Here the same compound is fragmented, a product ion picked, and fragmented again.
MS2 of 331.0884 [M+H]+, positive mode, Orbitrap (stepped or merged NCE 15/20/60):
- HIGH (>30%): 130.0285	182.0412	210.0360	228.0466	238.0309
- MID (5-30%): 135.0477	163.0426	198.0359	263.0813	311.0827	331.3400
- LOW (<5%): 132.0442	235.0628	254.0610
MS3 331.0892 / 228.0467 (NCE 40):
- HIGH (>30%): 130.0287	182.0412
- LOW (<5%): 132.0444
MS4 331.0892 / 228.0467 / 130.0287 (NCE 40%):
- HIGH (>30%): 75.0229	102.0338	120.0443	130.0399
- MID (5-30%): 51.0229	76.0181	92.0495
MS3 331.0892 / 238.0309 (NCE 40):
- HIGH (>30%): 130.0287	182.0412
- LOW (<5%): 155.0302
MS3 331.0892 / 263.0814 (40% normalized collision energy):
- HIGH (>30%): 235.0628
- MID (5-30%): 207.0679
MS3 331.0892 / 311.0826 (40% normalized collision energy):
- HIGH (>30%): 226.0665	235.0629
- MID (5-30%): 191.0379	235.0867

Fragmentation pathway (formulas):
C17H13F2N2O3+, minus C6H7N gives C11H6F2NO3+
C17H13F2N2O3+, minus CH2F2O gives C16H11N2O2+
C17H13F2N2O3+, minus FH gives C17H12FN2O3+
What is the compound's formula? C17H12F2N2O3. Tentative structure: O=C(CN1C(=O)c2ccccc2C(F)(F)C1=O)Nc1ccccc1.
